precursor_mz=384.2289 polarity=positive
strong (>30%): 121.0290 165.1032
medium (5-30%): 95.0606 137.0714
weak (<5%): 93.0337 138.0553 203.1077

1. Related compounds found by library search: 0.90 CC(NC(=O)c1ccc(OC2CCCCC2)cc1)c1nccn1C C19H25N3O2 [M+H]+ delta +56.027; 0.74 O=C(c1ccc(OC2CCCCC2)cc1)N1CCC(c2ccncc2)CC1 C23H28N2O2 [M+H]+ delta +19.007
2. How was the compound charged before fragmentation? [M+H]+
3. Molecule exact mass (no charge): 383.2209
4. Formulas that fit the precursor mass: C15H35ClN5O2P (-0.2 ppm), C22H29N3O3 (+1.9 ppm), C11H29N9O6 (-6.4 ppm), C17H27F2N7O (-7.5 ppm), C18H25N9O (+8.9 ppm); 48 CHNOPSFCl formulas within 10 ppm
5. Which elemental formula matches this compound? C22H29N3O3
6. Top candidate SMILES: Cn1cc(C2OCCCC2NC(=O)c2ccc(OC3CCCCC3)cc2)cn1
7. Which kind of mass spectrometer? Bruker timsTOF Pro 2
8. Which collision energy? 40 eV
9. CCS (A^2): 208.4
